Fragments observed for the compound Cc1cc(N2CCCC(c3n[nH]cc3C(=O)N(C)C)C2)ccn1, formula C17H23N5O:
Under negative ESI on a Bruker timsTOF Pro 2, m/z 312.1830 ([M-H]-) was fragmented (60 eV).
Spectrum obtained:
# mz,Rel. Int.,annotation
80.038,17,C4H4N2-
92.051,10,C6H6N-
107.061,77,C6H7N2-
108.033,32,
111.056,11,
120.033,10,
121.040,14,C6H5N2O-
121.076,14,C7H9N2-
133.040,100,C7H5N2O-
136.051,23,C6H6N3O-
147.056,16,C8H7N2O-
148.051,39,C7H6N3O-
162.066,18,C8H8N3O-
164.083,36,C8H10N3O-
176.083,9,C9H10N3O-
192.114,8,C10H14N3O-
Ion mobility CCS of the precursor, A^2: 180.8
